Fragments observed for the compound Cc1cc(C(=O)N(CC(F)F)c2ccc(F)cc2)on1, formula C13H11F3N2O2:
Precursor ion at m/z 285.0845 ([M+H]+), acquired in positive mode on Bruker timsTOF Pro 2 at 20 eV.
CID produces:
data <- data.frame(mz_values = c(285.0849, 265.0787, 244.0582, 202.0478, 184.0570, 174.0527, 110.0240, 82.0293),
  intensity_values = c(100, 13, 3, 8, 4, 3, 17, 46),
  assignment = c("C13H12F3N2O2+", "C13H11F2N2O2+", NA, "C9H7F3NO+", "C9H8F2NO+", "C8H7F3N+", "C5H4NO2+", "C4H4NO+"))
Collision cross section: 156.6
